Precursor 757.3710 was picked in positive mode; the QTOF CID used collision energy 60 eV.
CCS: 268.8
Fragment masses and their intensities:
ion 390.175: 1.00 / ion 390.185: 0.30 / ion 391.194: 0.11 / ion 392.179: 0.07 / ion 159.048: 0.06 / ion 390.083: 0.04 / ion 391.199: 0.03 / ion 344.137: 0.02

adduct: [2M+Na]+
formula: C21H25N3O3
smiles: COC(=O)c1ccc(CN2CCN(CC(=O)Nc3ccccc3)CC2)cc1
name: methyl 4-({4-[(phenylcarbamoyl)methyl]piperazin-1-yl}methyl)benzoate
